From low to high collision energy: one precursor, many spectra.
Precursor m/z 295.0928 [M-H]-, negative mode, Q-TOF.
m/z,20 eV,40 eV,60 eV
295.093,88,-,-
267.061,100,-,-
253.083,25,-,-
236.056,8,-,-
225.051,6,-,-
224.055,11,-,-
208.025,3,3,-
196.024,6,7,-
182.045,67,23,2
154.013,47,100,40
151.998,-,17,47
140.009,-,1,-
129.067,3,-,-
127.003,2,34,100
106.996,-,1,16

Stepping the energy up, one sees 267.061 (C12H12FN2O2S-) lose its lead to 127.003 (C6H4FS-).
1. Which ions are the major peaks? 267.061 C12H12FN2O2S-; 253.083 C12H14FN2OS-; 224.055 C11H11FNOS-; 182.045 C9H9FNS-; 154.013 C7H5FNS-; 151.998 C7H3FNS-; 127.003 C6H4FS-; 106.996 C6H3S-
2. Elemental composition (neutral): C14H17FN2O2S
3. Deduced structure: CC(=O)NCCC(=O)NC1CCSc2c(F)cccc21
4. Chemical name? 3-acetamido-N-(8-fluoro-3,4-dihydro-2H-1-benzothiopyran-4-yl)propanamide
